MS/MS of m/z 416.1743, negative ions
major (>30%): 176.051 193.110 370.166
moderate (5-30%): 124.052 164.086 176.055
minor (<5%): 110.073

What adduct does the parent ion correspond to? [M+HCOO]-. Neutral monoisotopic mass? 371.1758. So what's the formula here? C19H22FN5O2. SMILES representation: COc1ccnc(N2CCN(C(=O)NC3CC3c3cccc(F)c3)CC2)n1. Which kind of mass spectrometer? Bruker timsTOF Pro 2. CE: 20/40 eV combined. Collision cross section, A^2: 208.7.
